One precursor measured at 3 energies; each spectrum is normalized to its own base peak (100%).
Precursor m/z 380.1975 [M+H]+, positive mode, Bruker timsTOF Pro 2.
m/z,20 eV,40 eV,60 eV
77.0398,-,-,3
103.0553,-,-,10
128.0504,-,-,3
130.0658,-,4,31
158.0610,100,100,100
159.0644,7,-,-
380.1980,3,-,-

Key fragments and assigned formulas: 158.0610 C10H8NO+, 130.0658 C9H8N+
What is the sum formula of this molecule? C22H25N3O3
Putative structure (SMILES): c1c(C(=O)N2CCC(NC(=O)c3cc(C)oc3C)CC2)c2ccccc2n1C
